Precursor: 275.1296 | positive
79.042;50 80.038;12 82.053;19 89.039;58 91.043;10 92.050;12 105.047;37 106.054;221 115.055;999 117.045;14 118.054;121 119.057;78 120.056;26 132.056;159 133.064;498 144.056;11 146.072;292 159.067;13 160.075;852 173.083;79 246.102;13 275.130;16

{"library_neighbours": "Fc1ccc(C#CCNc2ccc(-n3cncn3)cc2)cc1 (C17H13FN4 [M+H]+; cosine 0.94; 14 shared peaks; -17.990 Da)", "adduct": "[M+H]+", "formula": "C17H14N4", "fragments": "160.075 C8H8N4+, 146.072 C8H8N3+, 115.055 C9H7+", "rdbe": "13", "groups": "aniline nitrogen; benzene ring; alkyne", "smiles": "C(#Cc1ccccc1)CNc1ccc(-n2cncn2)cc1", "instrument": "Bruker timsTOF Pro 2", "collision_energy": "40 eV", "ccs": "180.7"}
